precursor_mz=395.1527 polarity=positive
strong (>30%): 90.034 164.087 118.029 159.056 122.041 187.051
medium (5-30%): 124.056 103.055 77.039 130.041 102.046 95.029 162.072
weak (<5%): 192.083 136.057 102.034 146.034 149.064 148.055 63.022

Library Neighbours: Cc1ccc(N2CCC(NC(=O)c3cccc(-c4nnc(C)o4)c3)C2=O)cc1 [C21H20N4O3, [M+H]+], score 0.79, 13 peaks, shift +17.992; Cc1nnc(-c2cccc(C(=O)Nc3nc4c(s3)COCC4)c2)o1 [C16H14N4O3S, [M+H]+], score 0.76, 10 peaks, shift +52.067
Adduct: [M+H]+
Neutral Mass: 394.1441
Formula: C21H19FN4O3
Precursor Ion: C21H20FN4O3+
Diagnostic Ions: 77.039 = phenyl
Smiles: Cc1nnc(-c2cccc(C(=O)NC3CCCN(c4ccccc4F)C3=O)c2)o1
Instrument: Bruker timsTOF Pro 2
Collision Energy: 60 eV
Ccs: 200.0
